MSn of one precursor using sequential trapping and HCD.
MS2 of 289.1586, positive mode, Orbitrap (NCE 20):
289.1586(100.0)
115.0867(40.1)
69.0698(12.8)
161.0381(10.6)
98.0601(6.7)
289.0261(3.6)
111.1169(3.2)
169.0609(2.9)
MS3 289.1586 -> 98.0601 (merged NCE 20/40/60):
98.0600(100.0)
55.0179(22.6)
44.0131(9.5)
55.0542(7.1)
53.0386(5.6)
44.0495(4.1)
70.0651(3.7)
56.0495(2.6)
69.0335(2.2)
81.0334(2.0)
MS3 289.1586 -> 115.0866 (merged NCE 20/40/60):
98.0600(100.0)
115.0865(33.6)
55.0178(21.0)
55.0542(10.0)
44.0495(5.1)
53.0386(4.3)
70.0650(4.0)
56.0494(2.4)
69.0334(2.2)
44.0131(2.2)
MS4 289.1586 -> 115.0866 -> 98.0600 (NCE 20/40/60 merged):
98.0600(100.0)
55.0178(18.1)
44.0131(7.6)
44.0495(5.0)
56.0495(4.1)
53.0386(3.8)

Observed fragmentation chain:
C13H25N2O3S+ -(C8H17NO2S)-> C5H8NO+
C13H25N2O3S+ -(C8H14O2S)-> C5H11N2O+ -(H3N)-> C5H8NO+
Q: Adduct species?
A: [M+H]+
Q: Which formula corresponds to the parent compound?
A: C13H24N2O3S
Q: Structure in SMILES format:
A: S(=O)(=O)(CCC1CCCCC1)NCC1CNC(=O)C1
